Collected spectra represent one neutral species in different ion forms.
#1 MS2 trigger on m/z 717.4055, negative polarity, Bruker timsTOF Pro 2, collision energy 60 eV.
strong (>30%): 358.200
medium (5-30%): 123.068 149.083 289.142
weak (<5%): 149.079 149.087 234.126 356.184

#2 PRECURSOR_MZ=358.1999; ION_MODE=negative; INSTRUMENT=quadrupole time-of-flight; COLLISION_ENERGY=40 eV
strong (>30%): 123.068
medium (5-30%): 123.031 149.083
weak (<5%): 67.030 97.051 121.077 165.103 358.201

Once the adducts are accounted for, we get 359.2064 from 717.4055 as [2M-H]-, 359.2072 from 358.1999 as [M-H]-.
Q: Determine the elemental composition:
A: C17H25N7O2
Q: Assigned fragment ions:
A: from the [2M-H]- precursor, 358.200 C17H24N7O2-, 289.142 C13H17N6O2-, 149.083 C7H9N4-, 123.068 C5H7N4-
Q: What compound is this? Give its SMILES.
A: Cc1n[nH]c(N2CCN(C(=O)c3c4c(nn3C)C(C)OC(C)C4)CC2)n1
